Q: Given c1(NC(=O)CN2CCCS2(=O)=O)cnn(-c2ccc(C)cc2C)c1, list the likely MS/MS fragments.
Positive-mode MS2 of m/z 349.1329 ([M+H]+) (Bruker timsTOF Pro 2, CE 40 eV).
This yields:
70.0650	97 [C4H8N+]
134.0274	999 [C4H8NO2S+]
136.0231	56
188.1188	27 [C11H14N3+]
200.1193	45 [C12H14N3+]
214.0984	38 [C12H12N3O+]
216.1132	35 [C12H14N3O+]
228.1131	29 [C13H14N3O+]
257.1398	33 [C14H17N4O+]
